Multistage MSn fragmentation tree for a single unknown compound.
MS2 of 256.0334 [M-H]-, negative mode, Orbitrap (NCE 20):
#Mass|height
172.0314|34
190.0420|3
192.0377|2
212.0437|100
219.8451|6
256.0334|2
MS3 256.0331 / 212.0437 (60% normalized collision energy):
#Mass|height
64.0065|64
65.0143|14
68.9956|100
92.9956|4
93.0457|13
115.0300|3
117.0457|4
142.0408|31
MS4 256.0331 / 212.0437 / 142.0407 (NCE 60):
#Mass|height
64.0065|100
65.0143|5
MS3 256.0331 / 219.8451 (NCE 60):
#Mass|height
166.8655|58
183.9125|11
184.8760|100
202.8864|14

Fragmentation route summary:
C10H5F3N3O2-, minus CO2 gives C9H5F3N3-, minus CHF3 gives C8H4N3-
- Give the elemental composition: C10H6F3N3O2
- Any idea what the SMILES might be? O=C(O)c1cnn(-c2ccccn2)c1C(F)(F)F
